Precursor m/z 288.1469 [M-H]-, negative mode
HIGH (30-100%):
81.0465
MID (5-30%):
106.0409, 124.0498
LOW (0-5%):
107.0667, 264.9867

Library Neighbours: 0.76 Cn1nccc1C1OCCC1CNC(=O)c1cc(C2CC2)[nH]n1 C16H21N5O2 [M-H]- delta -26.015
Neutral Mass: 289.1539
Formula: C14H19N5O2
Groups: amide, imidazole
Smiles: Cc1nc(C(=O)NCC2CCOC2c2nccn2C)c[nH]1
Instrument: Bruker timsTOF Pro 2
Collision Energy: 60 eV
Ccs: 168.9
